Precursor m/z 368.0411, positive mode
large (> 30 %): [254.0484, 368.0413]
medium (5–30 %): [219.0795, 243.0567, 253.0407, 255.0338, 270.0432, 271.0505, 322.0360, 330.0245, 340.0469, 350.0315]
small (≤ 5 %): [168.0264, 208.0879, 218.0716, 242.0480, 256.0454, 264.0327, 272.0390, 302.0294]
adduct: [M+H]+
neutral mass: 367.0335
candidate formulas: C16H9ClF3N3O2 (+0.8 ppm), C13H16Cl2FN3O2S (+3.8 ppm), C9H11F5N3O5P (-5.0 ppm), C9H6ClF4N9O (+5.0 ppm), C11H9F4N5O3S (-6.5 ppm); 149 CHNOPSFCl formulas within 10 ppm
formula: C16H9ClF3N3O2
precursor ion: C16H10ClF3N3O2+
rdbe: 12
smiles: O=C(Nc1cc(Cl)ccc1-c1nc2ccccc2nc1O)C(F)(F)F
instrument: Bruker timsTOF Pro 2
collision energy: stepped 20/40/60 eV
ccs: 174.5
